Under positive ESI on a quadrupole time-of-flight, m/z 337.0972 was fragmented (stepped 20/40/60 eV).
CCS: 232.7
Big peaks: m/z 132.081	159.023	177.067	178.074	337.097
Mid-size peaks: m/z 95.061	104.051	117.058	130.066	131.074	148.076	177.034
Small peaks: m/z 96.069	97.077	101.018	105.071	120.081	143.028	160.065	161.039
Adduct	[M+H]+
Neutral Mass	336.0892
Formula	C14H16N4O4S
Precursor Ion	C14H17N4O4S+
Smiles	Cc1nc(S(=O)(=O)N2CCCc3ccc([N+](=O)[O-])cc32)cn1C
